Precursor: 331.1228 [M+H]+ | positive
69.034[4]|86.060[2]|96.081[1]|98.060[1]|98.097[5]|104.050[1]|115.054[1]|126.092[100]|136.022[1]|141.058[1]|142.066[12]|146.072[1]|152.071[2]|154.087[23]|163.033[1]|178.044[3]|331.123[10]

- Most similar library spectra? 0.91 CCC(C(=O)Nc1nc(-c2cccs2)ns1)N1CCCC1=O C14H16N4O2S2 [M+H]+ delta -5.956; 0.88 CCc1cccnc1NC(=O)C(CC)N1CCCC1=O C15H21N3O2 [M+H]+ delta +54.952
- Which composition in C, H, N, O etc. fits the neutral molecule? C16H18N4O2S
- Enter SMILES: CCC(C(=O)Nc1nc(-c2ccccc2)ns1)N1CCCC1=O
- Which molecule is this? 2-(2-oxopyrrolidin-1-yl)-N-(3-phenyl-1,2,4-thiadiazol-5-yl)butanamide
- Instrument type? Bruker timsTOF Pro 2
- CE: stepped 20/40/60 eV
- CCS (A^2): 178.8
